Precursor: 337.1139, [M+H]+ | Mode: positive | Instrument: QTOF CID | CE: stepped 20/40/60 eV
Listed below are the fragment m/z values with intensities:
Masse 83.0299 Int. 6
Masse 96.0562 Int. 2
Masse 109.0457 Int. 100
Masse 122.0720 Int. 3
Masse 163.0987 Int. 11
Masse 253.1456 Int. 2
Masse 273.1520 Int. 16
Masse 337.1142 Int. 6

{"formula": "C15H17FN4O2S", "smiles": "O=S(=O)(Cc1ccc(F)cc1)N1CCN(c2ncccn2)CC1"}
